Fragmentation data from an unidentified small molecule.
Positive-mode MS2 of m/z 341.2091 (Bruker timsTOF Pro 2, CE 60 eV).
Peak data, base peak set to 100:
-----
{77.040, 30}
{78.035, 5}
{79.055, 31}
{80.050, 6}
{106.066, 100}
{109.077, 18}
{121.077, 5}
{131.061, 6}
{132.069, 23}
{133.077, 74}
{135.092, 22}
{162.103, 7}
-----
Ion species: [M+H]+
Q: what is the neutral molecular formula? C18H24N6O
Give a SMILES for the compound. Cc1c(C2CN(Cc3cnc(C4CC4)nc3)CC2C(N)=O)cnn1C
